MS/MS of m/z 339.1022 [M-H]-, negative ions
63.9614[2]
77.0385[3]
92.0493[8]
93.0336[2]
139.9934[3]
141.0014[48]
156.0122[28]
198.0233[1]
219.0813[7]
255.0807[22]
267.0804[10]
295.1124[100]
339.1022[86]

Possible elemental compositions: C15H20N2O5S (+0.5 ppm), C10H18ClF5N4O (+1.6 ppm), C12H18F6O4 (-4.3 ppm), C11H20N2O10 (-6.8 ppm); 84 CHNOPSFCl formulas within 10 ppm. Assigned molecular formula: C15H20N2O5S. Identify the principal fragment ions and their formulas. 295.1124 C14H19N2O3S-; 156.0122 C6H6NO2S-; 141.0014 C6H5O2S-. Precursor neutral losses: CO2 (carbon dioxide) to 295.1124. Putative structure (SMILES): O=C(O)c1ccc(S(=O)(=O)NCC2CN(C3CC3)CCO2)cc1. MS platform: Bruker timsTOF Pro 2. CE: 20/40/60 eV combined. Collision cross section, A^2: 186.6.
